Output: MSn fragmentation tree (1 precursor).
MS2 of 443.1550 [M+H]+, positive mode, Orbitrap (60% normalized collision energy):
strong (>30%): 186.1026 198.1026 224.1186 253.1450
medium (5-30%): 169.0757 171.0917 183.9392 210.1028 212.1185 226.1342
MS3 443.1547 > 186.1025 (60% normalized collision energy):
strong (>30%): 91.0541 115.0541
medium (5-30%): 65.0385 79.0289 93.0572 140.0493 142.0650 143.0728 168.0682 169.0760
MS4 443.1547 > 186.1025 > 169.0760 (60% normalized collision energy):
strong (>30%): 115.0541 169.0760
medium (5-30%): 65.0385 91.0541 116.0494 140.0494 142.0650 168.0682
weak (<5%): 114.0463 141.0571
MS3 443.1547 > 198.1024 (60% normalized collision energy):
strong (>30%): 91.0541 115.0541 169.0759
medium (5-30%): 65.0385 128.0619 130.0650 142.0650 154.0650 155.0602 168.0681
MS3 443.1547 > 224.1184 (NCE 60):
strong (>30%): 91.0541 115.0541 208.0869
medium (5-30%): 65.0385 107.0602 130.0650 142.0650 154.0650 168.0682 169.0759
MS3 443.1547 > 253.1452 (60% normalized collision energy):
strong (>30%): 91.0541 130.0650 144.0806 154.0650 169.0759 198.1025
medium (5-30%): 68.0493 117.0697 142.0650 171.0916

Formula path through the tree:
C22H24FN4O3S+ -(C11H12FNO3S)-> C11H12N3+ -(H3N)-> C11H9N2+
C22H24FN4O3S+ -(C10H12FNO3S)-> C12H12N3+
C22H24FN4O3S+ -(C8H10FNO3S)-> C14H14N3+
C22H24FN4O3S+ -(C7H7FO3S)-> C15H17N4+
formula	C22H23FN4O3S
smiles	COc1ccc(F)cc1S(=O)(=O)N1CCN(c2ccc(-c3ccccc3C)nn2)CC1
